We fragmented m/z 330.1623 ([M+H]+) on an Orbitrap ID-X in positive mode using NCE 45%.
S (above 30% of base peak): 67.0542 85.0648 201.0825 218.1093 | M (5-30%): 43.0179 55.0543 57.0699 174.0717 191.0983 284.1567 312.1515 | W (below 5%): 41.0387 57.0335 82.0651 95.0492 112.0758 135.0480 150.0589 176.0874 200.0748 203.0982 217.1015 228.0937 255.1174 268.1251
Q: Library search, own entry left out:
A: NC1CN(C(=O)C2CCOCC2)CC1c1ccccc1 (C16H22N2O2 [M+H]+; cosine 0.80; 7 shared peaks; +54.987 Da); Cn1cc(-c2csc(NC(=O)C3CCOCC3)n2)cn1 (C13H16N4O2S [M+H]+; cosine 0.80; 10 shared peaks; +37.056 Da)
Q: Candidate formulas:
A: C17H25ClFNO2 (-2.3 ppm), C12H28ClN3O3S (+3.1 ppm), C18H20FN3O2 (+3.2 ppm), C18H23N3OS (-3.5 ppm), C12H22F3N3O4 (-3.7 ppm); 20 CHNOPSFCl formulas within 5 ppm
Q: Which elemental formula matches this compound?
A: C18H20FN3O2
Q: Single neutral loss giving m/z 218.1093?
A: C6H8O2
Q: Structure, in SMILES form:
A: N(C(=O)C1CCOCC1)c1nn(-c2ccc(F)cc2)c2c1CCC2
